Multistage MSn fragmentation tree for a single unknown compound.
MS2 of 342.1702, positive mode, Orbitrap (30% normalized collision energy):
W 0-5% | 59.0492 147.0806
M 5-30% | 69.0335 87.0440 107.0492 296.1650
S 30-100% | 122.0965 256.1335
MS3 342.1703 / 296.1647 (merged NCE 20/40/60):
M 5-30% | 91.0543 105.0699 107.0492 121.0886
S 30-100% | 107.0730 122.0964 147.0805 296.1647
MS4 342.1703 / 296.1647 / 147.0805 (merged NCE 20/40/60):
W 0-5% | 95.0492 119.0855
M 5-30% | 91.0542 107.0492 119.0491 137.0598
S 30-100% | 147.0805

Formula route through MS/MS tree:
C20H24NO4+, minus CH2O2 gives C19H22NO2+, minus C9H11NO gives C10H11O+
{"adduct": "[M+H]+", "formula": "C20H23NO4", "class": "Phenoxyacetic acid derivatives", "smiles": "Cc1cc(C)cc(NC(=O)Cc2ccc(OC(C)(C)C(=O)O)cc2)c1", "name": "Efaproxiral"}
